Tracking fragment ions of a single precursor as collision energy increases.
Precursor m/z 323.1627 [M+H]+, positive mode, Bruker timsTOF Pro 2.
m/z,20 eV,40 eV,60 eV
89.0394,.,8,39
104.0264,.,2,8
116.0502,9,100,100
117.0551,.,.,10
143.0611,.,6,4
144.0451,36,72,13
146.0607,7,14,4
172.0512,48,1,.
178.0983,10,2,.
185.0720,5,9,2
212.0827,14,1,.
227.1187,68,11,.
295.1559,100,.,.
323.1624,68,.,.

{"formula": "C17H18N6O", "smiles": "O=C(c1ccccc1-n1ccnn1)N1CCCC(n2cccn2)C1"}
